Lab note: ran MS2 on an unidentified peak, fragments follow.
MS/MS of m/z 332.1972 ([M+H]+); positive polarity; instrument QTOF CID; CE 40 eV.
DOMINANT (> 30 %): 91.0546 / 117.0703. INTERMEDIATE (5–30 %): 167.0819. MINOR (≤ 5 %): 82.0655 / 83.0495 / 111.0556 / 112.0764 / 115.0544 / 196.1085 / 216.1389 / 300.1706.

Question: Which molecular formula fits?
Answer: C18H25N3O3
Question: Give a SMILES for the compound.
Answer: COCC(Cc1ccccc1)NCC1CCC(c2nc(C)no2)O1
Question: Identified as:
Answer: (1-methoxy-3-phenylpropan-2-yl)({[(2R,5S)-5-(3-methyl-1,2,4-oxadiazol-5-yl)oxolan-2-yl]methyl})amine
